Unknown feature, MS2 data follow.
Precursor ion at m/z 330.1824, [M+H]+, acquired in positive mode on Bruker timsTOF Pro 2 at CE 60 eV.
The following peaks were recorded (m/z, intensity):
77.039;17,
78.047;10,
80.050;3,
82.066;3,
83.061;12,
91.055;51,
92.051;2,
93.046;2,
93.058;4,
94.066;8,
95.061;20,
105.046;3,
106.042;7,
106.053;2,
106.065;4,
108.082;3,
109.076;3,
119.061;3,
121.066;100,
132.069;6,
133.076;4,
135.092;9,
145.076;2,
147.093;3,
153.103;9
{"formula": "C18H23N3O3", "smiles": "COc1cccc(CC(=O)N2CC(CO)C(c3cnn(C)c3)C2)c1"}
